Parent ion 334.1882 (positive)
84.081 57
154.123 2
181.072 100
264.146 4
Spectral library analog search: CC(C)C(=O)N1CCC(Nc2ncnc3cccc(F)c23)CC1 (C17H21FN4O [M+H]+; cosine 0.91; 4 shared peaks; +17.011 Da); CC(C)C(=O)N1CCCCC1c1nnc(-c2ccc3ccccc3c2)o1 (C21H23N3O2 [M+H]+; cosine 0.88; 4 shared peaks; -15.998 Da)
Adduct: [M+H]+
Formula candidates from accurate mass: C16H23N5O3 (+2.5 ppm), C16H31NO2S2 (+3.9 ppm), C16H26ClF2N3 (+7.8 ppm); 23 CHNOPSFCl formulas within 10 ppm
Formula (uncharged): C16H23N5O3
Deduce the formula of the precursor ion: C16H24N5O3+
Which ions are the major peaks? 264.146 C12H18N5O2+, 181.072 C7H9N4O2+, 84.081 C5H10N+
Are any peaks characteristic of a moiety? 84.081 = tetrahydropyridinium (piperidine type)
Propose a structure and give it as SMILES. O=c1n(C)c(NC2CCN(C(=O)C(C)C)CC2)c(C#N)c(=O)n1C
Instrument: Bruker timsTOF Pro 2
Collision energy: 40 eV
Collision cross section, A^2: 179.6
